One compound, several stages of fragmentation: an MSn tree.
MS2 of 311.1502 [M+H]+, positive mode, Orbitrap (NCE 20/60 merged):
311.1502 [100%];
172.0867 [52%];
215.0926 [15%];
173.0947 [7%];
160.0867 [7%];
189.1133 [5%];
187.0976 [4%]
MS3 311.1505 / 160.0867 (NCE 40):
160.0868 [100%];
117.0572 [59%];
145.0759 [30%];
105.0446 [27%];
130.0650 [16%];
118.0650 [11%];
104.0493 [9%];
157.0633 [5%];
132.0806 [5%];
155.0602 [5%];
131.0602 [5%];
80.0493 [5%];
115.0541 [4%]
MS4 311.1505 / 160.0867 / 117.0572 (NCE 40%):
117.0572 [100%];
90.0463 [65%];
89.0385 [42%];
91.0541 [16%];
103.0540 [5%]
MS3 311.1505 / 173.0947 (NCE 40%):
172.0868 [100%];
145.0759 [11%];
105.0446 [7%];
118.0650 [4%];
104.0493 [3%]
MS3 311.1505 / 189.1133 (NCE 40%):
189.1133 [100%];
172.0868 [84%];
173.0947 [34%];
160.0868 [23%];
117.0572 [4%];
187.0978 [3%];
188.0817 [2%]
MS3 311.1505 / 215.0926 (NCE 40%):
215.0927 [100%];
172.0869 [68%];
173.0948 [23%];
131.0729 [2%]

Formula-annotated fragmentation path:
C17H19N4O2+, minus C8H9NO2 gives C9H10N3+, minus CH3N2 gives C8H7N+
C17H19N4O2+, minus C7H8NO2 gives C10H11N3+
C17H19N4O2+, minus C7H6O2 gives C10H13N4+
C17H19N4O2+, minus C6H8O gives C11H11N4O+
FORMULA	C17H18N4O2
SMILES	Cc1cc(C(=O)NCc2cc(-c3ccncc3)nn2C)c(C)o1
